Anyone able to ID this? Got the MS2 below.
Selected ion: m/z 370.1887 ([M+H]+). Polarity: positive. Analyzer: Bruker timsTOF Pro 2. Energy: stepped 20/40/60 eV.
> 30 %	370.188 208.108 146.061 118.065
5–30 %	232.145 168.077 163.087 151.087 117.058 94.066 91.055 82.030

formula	C19H23N5O3
smiles	N(C(=O)c1cccnc1C1CC1)C1CCN(c2cc(=O)n(C)c(=O)n2C)C1
